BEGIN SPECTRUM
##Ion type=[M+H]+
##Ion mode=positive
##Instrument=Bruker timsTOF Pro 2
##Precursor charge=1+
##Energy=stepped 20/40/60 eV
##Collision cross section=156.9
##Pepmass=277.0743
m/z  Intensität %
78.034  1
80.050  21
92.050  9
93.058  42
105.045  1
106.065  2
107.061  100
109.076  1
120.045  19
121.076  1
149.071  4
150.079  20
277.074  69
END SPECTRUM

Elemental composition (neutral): C14H13ClN2O2. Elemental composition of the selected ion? C14H14ClN2O2+. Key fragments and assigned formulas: 150.079 C8H10N2O+, 120.045 C7H6NO+, 107.061 C6H7N2+, 93.058 C6H7N+, 80.050 C5H6N+. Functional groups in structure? amide; benzene ring; pyridine; aryl chloride. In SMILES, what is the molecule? c1cc(Cl)ccc1OCC(=O)NCc1cccnc1.
